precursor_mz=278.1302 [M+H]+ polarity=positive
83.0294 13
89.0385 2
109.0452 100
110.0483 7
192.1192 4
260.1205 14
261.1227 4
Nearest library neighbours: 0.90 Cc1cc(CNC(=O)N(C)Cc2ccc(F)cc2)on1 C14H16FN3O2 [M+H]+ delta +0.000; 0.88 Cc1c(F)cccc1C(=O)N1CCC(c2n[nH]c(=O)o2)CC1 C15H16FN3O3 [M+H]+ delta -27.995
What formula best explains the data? C14H16FN3O2
Fragment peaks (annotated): 260.1205 C14H15FN3O+; 109.0452 C7H6F+
Top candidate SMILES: CC(C)(C)c1c(C(=O)O)nnn1Cc1ccccc1F
Proposed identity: 5-tert-butyl-1-[(2-fluorophenyl)methyl]-1H-1,2,3-triazole-4-carboxylic acid
MS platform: Bruker timsTOF Pro 2
CE: stepped 20/40/60 eV
Collision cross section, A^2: 159.8
